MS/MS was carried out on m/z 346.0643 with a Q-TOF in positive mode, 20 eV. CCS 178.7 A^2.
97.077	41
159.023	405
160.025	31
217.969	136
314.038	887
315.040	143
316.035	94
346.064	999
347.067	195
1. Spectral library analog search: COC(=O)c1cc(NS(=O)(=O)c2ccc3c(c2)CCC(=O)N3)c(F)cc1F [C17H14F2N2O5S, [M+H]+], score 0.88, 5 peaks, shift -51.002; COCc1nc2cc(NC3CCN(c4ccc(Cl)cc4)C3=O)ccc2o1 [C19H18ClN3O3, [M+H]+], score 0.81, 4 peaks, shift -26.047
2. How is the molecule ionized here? [M+H]+
3. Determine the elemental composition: C11H15N5O4S2
4. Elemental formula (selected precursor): C11H16N5O4S2+
5. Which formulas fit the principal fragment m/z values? 314.038 C10H12N5O3S2+; 217.969 C5H4N3O3S2+; 159.023 C5H7N2O2S+
6. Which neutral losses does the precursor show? CH4O (methanol) to 314.038
7. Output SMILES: CCn1cc(S(=O)(=O)Nc2nnc(CCC(=O)OC)s2)cn1
